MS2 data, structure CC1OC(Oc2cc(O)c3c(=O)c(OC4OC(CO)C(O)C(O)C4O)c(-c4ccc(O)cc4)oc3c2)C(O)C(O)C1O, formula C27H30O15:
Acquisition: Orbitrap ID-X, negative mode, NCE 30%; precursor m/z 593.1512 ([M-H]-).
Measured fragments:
peaks <- data.frame(productMz = c(283.0229, 285.0390, 430.0894, 431.0963, 447.0914, 593.1490),
  intensity = c(0.14, 1.00, 0.55, 0.57, 0.41, 0.08),
  annotation = c("C15H7O6-", "C15H9O6-", "C21H18O10-", "C21H19O10-", "C21H19O11-", "C27H29O15-"))
